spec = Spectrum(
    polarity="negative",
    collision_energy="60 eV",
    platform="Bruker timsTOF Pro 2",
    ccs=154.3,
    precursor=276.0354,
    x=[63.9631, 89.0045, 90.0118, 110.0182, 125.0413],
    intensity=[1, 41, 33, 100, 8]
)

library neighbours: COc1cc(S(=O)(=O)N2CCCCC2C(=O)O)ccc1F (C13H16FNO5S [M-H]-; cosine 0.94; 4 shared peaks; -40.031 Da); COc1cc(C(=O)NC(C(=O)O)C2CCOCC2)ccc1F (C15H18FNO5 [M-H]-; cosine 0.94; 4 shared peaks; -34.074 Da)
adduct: [M-H]-
candidate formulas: C10H12FNO5S (+2.4 ppm), C7H17Cl2N3O2S (+3.0 ppm), C13H9ClFN3O (+3.1 ppm), C9H13FN3O2PS (-8.4 ppm); 39 CHNOPSFCl formulas within 10 ppm
formula: C10H12FNO5S
precursor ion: C10H11FNO5S-
fragments: 125.0413 C7H6FO-; 110.0182 C6H3FO-
name: 2-(N-methyl-4-fluoro-3-methoxybenzenesulfonamido)acetic acid
smiles: COc1cc(S(=O)(=O)N(C)CC(=O)O)ccc1F
